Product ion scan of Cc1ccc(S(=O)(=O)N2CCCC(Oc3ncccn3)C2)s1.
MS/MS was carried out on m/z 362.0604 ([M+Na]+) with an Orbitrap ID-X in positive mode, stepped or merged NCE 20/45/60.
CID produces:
over 30%: m/z 362.060 [C14H17N3NaO3S2+]
5 to 30%: m/z 97.010 [C5H5S+]	110.990	111.993	119.021 [C4H4N2NaO+]	151.057	160.972 [C5H5O2S2+]	223.061
up to 5%: m/z 67.054 [C5H7+]	84.080 [C5H10N+]	110.060	113.005	140.081	189.999 [C6H8NO2S2+]	208.079	209.082	222.058	244.046 [C10H14NO2S2+]	266.027 [C10H13NNaO2S2+]
